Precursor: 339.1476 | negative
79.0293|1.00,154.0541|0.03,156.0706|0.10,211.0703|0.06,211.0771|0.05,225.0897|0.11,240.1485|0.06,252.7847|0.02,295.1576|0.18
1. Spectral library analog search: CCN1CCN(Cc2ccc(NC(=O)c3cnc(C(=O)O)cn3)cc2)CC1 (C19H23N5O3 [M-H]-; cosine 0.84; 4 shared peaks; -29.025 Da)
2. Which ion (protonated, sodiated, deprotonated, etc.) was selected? [M-H]-
3. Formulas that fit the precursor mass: C13H23F3N4OS (+1.2 ppm), C12H22F2N4O5 (-2.8 ppm), C18H20N4O3 (+3.9 ppm); 47 CHNOPSFCl formulas within 10 ppm
4. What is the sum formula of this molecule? C18H20N4O3
5. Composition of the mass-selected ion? C18H19N4O3-
6. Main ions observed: 295.1576 C17H19N4O-, 156.0706 C10H8N2-, 154.0541 C10H6N2-, 79.0293 C4H3N2-
7. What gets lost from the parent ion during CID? CO2 (carbon dioxide) to 295.1576
8. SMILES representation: O=C(O)c1cnc(C(=O)Nc2ccc(CCN3CCCC3)cc2)cn1
9. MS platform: Bruker timsTOF Pro 2
10. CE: 40 eV
11. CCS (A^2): 213.8
